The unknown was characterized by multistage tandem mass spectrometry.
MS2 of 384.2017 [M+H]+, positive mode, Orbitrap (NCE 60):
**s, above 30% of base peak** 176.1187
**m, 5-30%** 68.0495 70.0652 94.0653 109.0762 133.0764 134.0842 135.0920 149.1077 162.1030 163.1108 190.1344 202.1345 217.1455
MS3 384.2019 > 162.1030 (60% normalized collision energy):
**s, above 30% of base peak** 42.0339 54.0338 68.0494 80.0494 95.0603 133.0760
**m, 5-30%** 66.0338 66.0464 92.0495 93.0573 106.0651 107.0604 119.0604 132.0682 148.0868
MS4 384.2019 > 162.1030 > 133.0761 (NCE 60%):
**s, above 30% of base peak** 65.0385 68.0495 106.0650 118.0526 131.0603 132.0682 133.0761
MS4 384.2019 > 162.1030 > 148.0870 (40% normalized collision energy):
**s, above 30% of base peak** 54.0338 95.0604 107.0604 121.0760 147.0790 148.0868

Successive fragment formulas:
C18H25F3N5O+ -(C9H13F3N2O)-> C9H12N3+ -(CH3N)-> C8H9N2+
C18H25F3N5O+ -(C9H13F3N2O)-> C9H12N3+ -(CH2)-> C8H10N3+
Q: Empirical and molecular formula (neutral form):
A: C18H24F3N5O
Q: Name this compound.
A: 3-[4-(2-cyclopropyl-6-methylpyrimidin-4-yl)piperazin-1-yl]-1-(2,2,2-trifluoroethyl)pyrrolidin-2-one
Q: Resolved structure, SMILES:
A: Cc1cc(N2CCN(C3CCN(CC(F)(F)F)C3=O)CC2)nc(C2CC2)n1
